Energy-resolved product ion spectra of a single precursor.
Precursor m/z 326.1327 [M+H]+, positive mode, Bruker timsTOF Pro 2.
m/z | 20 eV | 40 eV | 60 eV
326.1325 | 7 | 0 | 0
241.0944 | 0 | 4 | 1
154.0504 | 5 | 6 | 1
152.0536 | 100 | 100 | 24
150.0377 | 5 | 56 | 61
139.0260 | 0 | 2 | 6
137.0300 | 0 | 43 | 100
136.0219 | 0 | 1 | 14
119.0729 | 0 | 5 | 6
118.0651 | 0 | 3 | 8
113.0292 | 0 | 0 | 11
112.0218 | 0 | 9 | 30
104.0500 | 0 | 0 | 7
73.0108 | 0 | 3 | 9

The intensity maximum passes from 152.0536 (C8H10NS+) at low energy to 137.0300 (C7H7NS+) at high energy.
{"fragments": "152.0536 C8H10NS+, 150.0377 C8H8NS+, 137.0300 C7H7NS+, 136.0219 C7H6NS+, 113.0292 C5H7NS+, 112.0218 C5H6NS+", "formula": "C18H19N3OS", "smiles": "Cc1cnc(C(NC(=O)CCc2ccc(C#N)cc2)C2CC2)s1"}
